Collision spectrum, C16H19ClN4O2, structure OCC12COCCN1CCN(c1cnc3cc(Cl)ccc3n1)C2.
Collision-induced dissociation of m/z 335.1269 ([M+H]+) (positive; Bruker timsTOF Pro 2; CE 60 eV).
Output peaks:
DOMINANT (30-100%) | 163.0066,206.0486
INTERMEDIATE (5-30%) | 94.0651,135.9959,144.0684,165.0221,179.0373,192.0335,204.0326
Collision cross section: 174.4
